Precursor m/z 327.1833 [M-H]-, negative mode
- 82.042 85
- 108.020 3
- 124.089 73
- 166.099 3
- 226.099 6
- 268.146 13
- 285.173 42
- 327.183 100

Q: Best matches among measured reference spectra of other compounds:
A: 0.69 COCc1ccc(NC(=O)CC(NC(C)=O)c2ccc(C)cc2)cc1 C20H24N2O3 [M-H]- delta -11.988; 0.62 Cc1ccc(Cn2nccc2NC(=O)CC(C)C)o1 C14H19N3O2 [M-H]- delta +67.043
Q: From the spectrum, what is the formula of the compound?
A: C18H24N4O2
Q: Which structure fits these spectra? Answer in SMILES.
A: C(C)(=O)NC(CC(=O)Nc1ccnn1C(C)C)c1ccc(C)cc1
Q: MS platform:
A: Bruker timsTOF Pro 2
Q: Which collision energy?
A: stepped 20/40/60 eV
Q: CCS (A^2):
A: 185.9
